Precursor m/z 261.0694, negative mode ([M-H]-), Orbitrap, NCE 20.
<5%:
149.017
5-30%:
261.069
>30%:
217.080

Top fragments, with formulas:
217.080 C12H13N2S-
Composition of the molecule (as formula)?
C13H14N2O2S
List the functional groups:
carboxylic acid, benzene ring, piperidine, thiazole
Output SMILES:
c12ccccc1nc(N1CCCC(C(=O)O)C1)s2
